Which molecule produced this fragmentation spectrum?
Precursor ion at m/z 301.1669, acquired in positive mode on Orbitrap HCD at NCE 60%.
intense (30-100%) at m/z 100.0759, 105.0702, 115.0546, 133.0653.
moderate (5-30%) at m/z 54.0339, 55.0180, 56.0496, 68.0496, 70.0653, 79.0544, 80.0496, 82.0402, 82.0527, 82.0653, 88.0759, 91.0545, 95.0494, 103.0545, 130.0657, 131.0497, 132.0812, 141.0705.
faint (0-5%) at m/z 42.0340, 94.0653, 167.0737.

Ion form [M+H]+; neutral M computed as 301.1669 - 1.0073 = 300.1596.
With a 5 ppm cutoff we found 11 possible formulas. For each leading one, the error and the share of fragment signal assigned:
C13H21FN4O3 -0.5 ppm, 89%
C14H25N2O3P -2.2 ppm, 85%
C16H20N4O2 +3.3 ppm, 100%
Consensus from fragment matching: C16H20N4O2 (+3.3 ppm error, RDBE 9).
Peak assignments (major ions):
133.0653 C9H9O+, loss of C7H12N4O
115.0546 C9H7+, loss of C7H14N4O2
105.0702 C8H9+, loss of C8H12N4O2
103.0545 C8H7+, loss of C8H14N4O2
100.0759 C5H10NO+, loss of C11H11N3O; methylene-morpholinium
91.0545 C7H7+, loss of C9H14N4O2; benzyl/tropylium
82.0402 C3H4N3+, loss of C13H17NO2
79.0544 C6H7+, loss of C10H14N4O2
55.0180 C3H3O+, loss of C13H18N4O
Substructure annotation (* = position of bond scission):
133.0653 *C1Cc2ccccc2C1O
115.0546 *C1Cc2ccccc2C1*
100.0759 *CN1CCOCC1
91.0545 *Cc1ccccc1*
It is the C16H20N4O2 compound drawn as c1ccc2c(c1)C(O)C(n1cc(CN3CCOCC3)nn1)C2.
